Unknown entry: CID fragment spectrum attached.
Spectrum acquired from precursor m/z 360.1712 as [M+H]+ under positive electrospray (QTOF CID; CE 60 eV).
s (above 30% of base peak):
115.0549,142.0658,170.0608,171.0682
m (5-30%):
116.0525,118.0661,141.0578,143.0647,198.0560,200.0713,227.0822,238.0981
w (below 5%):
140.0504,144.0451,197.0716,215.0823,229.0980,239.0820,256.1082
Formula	C22H21N3O2
Smiles	NC1CN(C(=O)c2cccc(Oc3ccncc3)c2)CC1c1ccccc1
